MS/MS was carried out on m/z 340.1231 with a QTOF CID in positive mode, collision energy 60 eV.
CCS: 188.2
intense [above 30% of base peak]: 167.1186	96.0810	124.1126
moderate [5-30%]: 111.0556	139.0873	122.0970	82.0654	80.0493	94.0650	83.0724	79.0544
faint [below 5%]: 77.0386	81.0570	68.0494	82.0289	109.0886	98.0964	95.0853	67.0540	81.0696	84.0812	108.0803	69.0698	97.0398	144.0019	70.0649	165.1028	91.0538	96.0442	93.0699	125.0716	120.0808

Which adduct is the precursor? [M+H]+. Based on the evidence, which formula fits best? C16H19ClFN3O2. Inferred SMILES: O=C(Nc1cc(Cl)ccc1F)C(=O)NC1CCN2CCCCC12.
